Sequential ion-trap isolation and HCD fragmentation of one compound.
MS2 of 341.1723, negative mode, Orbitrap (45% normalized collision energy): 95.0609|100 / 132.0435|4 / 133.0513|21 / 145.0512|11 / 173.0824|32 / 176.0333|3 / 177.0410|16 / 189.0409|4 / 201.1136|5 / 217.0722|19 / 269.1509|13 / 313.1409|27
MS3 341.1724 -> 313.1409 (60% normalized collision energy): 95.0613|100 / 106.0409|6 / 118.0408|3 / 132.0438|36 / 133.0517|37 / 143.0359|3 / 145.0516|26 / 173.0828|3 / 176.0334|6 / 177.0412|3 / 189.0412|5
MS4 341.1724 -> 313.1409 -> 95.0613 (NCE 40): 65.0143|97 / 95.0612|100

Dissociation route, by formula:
C17H21N6O2- -(C2H4)-> C15H17N6O2- -(C10H10N4O2)-> C5H7N2-
How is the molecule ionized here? [M-H]-. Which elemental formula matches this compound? C17H22N6O2. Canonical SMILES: CCn1c(NCCCn2nc(C)cc2C)nc2cc(C(=O)O)cnc21. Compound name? 2-{[3-(3,5-dimethyl-1H-pyrazol-1-yl)propyl]amino}-3-ethyl-3H-imidazo[4,5-b]pyridine-6-carboxylic acid.
